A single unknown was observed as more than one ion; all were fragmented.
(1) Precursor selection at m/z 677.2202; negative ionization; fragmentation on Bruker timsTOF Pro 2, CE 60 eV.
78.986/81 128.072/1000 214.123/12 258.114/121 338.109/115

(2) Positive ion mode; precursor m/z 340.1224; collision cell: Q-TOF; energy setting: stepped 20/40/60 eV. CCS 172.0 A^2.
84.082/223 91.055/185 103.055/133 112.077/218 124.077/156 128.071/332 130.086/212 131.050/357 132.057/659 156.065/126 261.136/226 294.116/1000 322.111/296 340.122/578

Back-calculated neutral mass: 339.1137 from 677.2202 as [2M-H]-, 339.1151 from 340.1224 as [M+H]+.
From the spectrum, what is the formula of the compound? C16H21NO5S. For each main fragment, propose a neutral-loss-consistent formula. from the [2M-H]- precursor, 258.114 C15H16NO3-; 128.072 C6H10NO2-; 78.986 CH3O2S-. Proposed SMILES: CS(=O)(=O)C(Cc1ccccc1)C(=O)N1CCC(C(=O)O)CC1. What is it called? 1-(2-methanesulfonyl-3-phenylpropanoyl)piperidine-4-carboxylic acid.
